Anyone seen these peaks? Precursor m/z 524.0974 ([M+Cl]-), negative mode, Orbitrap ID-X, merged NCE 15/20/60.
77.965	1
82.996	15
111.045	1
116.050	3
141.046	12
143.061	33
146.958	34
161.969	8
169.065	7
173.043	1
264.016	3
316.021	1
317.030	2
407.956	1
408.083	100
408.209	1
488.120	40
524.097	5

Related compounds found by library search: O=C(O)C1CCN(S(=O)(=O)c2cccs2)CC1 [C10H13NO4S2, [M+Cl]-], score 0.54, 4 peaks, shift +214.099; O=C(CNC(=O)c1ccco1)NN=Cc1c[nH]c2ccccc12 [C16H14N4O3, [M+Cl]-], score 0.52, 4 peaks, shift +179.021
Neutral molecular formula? C25H23N5O2S2
Assign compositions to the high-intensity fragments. 488.120 C25H22N5O2S2-, 146.958 C4H3O2S2-, 143.061 C9H7N2-
Which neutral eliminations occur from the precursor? ClH (hydrogen chloride) to 488.120
What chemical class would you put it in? Benzodiazepines / 1,4-benzodiazepines
Structural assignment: N#Cc1ccc2c(c1)CN(S(=O)(=O)c1cccs1)C(Cc1ccccc1)CN2Cc1cnc[nH]1
